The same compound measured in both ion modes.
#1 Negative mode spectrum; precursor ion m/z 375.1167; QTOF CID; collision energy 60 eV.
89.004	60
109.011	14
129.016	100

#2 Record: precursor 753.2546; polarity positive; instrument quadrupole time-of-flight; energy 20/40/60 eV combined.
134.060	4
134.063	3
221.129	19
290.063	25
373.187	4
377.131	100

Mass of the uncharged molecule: 376.1240 from 375.1167 as [M-H]-; 376.1237 from 753.2546 as [2M+H]+.
- Assigned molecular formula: C19H18F2N2O4
- Propose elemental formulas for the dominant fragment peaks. from the [2M+H]+ precursor, 377.131 C19H19F2N2O4+; 290.063 C15H10F2NO3+; 221.129 C12H17N2O2+; 134.060 C8H8NO+
- Annotation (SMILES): Cc1c(NC(=O)c2c(O)cc(F)cc2F)cccc1C(=O)N1CCOCC1
